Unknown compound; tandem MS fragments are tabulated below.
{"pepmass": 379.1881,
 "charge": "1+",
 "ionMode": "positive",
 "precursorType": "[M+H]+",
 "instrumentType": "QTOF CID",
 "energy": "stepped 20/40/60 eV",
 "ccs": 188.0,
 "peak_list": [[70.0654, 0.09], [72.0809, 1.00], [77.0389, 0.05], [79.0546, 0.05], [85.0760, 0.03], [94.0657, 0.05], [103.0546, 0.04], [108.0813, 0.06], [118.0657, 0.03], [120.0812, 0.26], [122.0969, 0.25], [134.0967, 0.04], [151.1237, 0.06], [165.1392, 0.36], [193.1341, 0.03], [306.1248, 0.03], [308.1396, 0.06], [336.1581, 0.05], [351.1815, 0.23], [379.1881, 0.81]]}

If [M+H]+ is correct, the neutral compound is 379.1881 - 1.0073 = 378.1808 Da.
Mass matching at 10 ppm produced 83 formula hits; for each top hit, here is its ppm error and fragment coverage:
C20H22N6O2 +1.1 ppm, 100%
C20H30N2OS2 +2.3 ppm, 100%
C17H26ClF3N4 +2.7 ppm, 100%
C12H26N8O4S +2.8 ppm, 100%
C15H23ClN10 +3.3 ppm, 100%
Fragment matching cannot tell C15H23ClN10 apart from C20H22N6O2; the correct formula is C20H22N6O2 (+1.1 ppm, RDBE 13).
Product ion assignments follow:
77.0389 C6H5+, loss of C14H18N6O2; phenyl
72.0809 C4H10N+, loss of C16H13N5O2
70.0654 C4H8N+, loss of C16H15N5O2
The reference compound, CN(C)CCn1nnc2c1CC(c1nc(-c3cc4ccccc4o3)no1)CC2, has the formula C20H22N6O2.
